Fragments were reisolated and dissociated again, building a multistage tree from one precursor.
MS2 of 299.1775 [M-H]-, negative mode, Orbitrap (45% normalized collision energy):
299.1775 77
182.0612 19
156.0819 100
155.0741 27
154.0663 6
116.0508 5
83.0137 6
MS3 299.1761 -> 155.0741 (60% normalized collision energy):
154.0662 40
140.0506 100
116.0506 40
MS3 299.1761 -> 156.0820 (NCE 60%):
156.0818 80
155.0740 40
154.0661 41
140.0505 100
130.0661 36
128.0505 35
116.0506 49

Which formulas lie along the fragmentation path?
C18H23N2O2- -(C7H14NO2)-> C11H9N-
C18H23N2O2- -(C7H13NO2)-> C11H10N-
Q: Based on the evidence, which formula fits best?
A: C18H24N2O2
Q: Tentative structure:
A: CC(C)OCCCN1C(=O)CCC1c1c[nH]c2ccccc12
